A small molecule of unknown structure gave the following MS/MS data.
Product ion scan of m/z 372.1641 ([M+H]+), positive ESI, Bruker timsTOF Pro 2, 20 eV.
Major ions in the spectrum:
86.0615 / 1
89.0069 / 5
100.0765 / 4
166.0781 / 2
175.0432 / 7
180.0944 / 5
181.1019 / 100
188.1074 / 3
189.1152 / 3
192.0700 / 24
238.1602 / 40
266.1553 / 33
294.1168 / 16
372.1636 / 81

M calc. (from [M+H]+): 372.1641 - 1.0073 = 371.1568 Da
71 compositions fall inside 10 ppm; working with C21H25NO3S (+3.5 ppm; RDBE 10).
How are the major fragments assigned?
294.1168 C15H20NO3S+, loss of benzene (C6H6)
266.1553 C18H20NO+, loss of C3H6O2S
238.1602 C17H20N+, loss of C4H6O3S
192.0700 C7H14NO3S+, loss of C14H12
181.1019 C14H13+, loss of C7H13NO3S
Parts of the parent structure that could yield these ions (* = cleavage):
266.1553 *C(C)(C)C(=O)NCC(c1ccccc1)c1ccccc1
192.0700 *NC(=O)C(C)(C)S(=O)(=O)C1CC1
181.1019 *CC(c1ccccc1)c1ccccc1
Result: 2-(cyclopropanesulfonyl)-N-(2,2-diphenylethyl)-2-methylpropanamide | C21H25NO3S | CC(C)(C(=O)NCC(c1ccccc1)c1ccccc1)S(=O)(=O)C1CC1
